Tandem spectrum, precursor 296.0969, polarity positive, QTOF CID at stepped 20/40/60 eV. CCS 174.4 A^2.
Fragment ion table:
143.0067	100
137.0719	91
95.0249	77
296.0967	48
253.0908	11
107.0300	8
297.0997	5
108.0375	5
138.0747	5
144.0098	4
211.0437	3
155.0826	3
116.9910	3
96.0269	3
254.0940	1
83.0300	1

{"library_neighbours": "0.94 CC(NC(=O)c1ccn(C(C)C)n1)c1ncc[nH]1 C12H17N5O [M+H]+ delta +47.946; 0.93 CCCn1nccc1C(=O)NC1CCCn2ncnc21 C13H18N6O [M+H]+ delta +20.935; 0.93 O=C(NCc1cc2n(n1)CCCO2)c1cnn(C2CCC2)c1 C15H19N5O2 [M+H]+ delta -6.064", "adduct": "[M+H]+", "neutral_mass": "295.0888", "formula": "C14H15ClFN3O", "precursor_ion": "C14H16ClFN3O+", "fragments": "143.0067 C7H5ClF+; 108.0375 C7H5F+; 107.0300 C7H4F+", "groups": "amide, benzene ring, imidazole, aryl fluoride, aryl chloride", "name": "N-[(4-chloro-2-fluorophenyl)methyl]-1-(propan-2-yl)-1H-imidazole-4-carboxamide", "smiles": "CC(C)n1cnc(C(=O)NCc2ccc(Cl)cc2F)c1"}
